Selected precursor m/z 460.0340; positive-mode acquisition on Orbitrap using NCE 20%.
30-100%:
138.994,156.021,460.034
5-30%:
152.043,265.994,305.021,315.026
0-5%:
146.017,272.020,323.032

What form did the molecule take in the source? [M+H]+. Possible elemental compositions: C18H11Cl2F4N5O (-2.1 ppm), C13H17Cl2FN5O6P (-2.2 ppm), C12H8F6N7O4P (-2.7 ppm); 189 CHNOPSFCl formulas within 5 ppm. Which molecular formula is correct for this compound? C18H11Cl2F4N5O. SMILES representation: O=C(NC(=Nc1cc(C(F)(F)F)[nH]n1)Nc1cc(F)cc(Cl)c1)c1cccc(Cl)c1. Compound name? Parimifasor.
